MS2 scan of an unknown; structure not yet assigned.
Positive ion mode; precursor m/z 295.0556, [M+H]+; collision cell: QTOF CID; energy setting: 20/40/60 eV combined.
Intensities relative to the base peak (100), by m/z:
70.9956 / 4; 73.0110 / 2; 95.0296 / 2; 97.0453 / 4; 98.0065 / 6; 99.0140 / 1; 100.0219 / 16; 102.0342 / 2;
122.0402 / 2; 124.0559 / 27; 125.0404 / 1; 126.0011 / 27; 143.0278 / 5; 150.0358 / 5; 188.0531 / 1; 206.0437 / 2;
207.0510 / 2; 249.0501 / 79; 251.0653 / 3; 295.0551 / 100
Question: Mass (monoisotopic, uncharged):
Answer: 294.0474
Question: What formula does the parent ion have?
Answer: C13H12FN2O3S+
Question: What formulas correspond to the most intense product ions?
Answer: 251.0653 C12H12FN2OS+, 249.0501 C12H10FN2OS+, 150.0358 C8H5FNO+, 143.0278 C5H7N2OS+, 126.0011 C5H4NOS+, 124.0559 C7H7FN+, 100.0219 C4H6NS+, 97.0453 C6H6F+
Question: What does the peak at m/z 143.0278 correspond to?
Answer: C5H7N2OS+
Question: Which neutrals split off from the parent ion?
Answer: CO2 (carbon dioxide) to 251.0653; CH2O2 (formic acid (or H2O + CO)) to 249.0501
Question: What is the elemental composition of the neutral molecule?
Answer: C13H11FN2O3S
Question: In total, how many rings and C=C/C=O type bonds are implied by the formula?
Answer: 9
Question: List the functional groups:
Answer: carboxylic acid; amide; benzene ring; thiazole; aryl fluoride
Question: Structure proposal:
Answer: Cc1ncsc1C(=O)NC(C(=O)O)c1ccccc1F
